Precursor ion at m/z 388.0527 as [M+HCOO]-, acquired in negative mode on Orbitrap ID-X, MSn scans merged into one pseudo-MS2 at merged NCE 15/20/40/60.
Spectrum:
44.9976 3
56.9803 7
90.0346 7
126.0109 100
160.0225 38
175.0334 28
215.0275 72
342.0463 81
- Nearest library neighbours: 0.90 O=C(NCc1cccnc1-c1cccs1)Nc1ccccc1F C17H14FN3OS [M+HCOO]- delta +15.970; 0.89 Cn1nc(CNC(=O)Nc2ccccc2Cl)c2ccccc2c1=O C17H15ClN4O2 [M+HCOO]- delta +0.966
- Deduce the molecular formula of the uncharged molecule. C17H14ClN3OS
- Peak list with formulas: 342.0463 C17H13ClN3OS-; 160.0225 C9H6NS-; 126.0109 C6H5ClN-
- Structure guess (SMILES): c1(NC(=O)NCc2ccnc(-c3cccs3)c2)ccccc1Cl
